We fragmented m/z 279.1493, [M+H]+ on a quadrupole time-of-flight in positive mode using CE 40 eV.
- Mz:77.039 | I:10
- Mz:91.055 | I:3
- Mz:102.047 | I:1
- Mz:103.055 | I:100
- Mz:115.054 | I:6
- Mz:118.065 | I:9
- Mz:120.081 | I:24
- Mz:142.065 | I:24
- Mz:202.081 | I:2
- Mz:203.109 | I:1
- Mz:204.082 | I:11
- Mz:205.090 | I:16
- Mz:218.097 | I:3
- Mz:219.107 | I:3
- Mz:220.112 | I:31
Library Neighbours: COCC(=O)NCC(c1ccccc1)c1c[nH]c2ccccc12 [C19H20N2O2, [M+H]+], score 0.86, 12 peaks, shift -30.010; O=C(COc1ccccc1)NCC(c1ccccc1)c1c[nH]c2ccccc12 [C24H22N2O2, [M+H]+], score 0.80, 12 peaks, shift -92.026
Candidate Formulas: C18H18N2O (+0.4 ppm), C8H16F2N8O (+1.8 ppm), C16H23O2P (-5.5 ppm); 15 CHNOPSFCl formulas within 10 ppm
Formula: C18H18N2O
Diagnostic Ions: 91.055 = benzyl/tropylium; 77.039 = phenyl
Smiles: CC(=O)NCC(c1ccccc1)c1c[nH]c2ccccc12
